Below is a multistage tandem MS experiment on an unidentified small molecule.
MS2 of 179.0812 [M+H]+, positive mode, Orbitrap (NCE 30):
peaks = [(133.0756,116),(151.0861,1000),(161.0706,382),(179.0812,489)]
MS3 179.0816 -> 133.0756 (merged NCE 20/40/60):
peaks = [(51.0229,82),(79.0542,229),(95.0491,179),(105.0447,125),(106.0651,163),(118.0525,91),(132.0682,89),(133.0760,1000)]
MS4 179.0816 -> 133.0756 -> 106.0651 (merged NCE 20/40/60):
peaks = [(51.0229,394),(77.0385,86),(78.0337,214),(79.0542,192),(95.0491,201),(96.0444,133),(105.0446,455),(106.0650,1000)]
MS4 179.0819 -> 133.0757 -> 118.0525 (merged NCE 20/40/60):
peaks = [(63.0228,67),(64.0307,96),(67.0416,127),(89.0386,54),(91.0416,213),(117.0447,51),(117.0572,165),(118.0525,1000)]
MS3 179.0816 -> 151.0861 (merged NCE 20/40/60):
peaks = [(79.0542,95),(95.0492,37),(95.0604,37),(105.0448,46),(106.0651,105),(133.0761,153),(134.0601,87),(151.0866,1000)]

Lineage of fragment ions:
C9H11N2O2+ -(CH2O2)-> C8H9N2+ -(CHN)-> C7H8N+
C9H11N2O2+ -(CH2O2)-> C8H9N2+ -(CH3)-> C7H6N2+
C9H11N2O2+ -(CO)-> C8H11N2O+
formula	C9H10N2O2
smiles	O=C(O)c1ccc2c(n1)CCCN2
